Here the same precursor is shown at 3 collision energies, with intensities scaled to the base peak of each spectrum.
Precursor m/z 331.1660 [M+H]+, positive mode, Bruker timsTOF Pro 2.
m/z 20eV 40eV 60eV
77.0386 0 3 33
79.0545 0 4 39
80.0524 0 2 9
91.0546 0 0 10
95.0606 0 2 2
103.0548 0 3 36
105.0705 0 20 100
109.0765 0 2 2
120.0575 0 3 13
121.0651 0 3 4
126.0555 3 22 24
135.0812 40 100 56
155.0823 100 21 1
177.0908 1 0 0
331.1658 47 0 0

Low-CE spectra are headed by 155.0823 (C7H11N2O2+); high-CE spectra are headed by 105.0705 (C8H9+).
Q: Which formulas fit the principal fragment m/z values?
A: 155.0823 C7H11N2O2+, 135.0812 C9H11O+, 126.0555 C6H8NO2+, 120.0575 C8H8O+, 105.0705 C8H9+, 103.0548 C8H7+, 79.0545 C6H7+, 77.0386 C6H5+
Q: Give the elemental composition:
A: C18H22N2O4
Q: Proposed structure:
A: COc1ccccc1C(C)CC(=O)N1CC(c2cc(CO)on2)C1
